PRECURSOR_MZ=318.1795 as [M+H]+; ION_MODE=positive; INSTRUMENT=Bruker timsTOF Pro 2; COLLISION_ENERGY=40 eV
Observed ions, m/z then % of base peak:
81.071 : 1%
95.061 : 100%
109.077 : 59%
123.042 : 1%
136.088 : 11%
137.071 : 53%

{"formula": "C15H22F3N3O", "smiles": "Cn1ccc(CCC(=O)NC2CCCCC2CC(F)(F)F)n1"}
